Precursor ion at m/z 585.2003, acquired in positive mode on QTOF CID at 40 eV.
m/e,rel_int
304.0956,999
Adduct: [2M+Na]+
Formula: C17H15NO3
